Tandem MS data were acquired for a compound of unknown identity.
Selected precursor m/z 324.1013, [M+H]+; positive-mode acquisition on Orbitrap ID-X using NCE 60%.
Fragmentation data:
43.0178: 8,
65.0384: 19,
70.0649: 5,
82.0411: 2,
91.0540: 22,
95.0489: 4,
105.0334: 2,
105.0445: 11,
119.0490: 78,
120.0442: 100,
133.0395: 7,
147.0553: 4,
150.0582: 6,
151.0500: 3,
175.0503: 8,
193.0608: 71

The [M+H]+ assignment implies a neutral mass of 324.1013 - 1.0073 = 323.0940 Da.
36 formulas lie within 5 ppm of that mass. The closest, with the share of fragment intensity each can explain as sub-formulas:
C14H17N3O4S +0.1 ppm, 100%
C9H18ClN7O2S +2.8 ppm, 95%
C9H12F3N7O3 -4.2 ppm, 98%
Most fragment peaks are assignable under C14H17N3O4S, so it is kept (+0.1 ppm, RDBE 8).
Fragment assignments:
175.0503 C9H7N2O2+, loss of C5H11NO2S
150.0582 C5H12NO2S+, loss of C9H6N2O2
147.0553 C8H7N2O+, loss of C6H11NO3S
133.0395 C7H5N2O+, loss of C7H13NO3S
105.0445 C6H5N2+, loss of C8H13NO4S
70.0649 C4H8N+, loss of C10H10N2O4S; pyrrolinium (proline/pyrrolidine immonium)
65.0384 C5H5+, loss of C9H13N3O4S
Matched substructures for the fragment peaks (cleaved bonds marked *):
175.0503 *C(=O)c1cc(-c2ccc(C)o2)[nH]n1
150.0582 *N1CCC(S(C)(=O)=O)C1
147.0553 *c1cc(-c2ccc(C)o2)[nH]n1
133.0395 *c1cc(-c2ccc(*)o2)[nH]n1
Verdict: Cc1ccc(-c2cc(C(=O)N3CCC(S(C)(=O)=O)C3)n[nH]2)o1 (formula C14H17N3O4S).
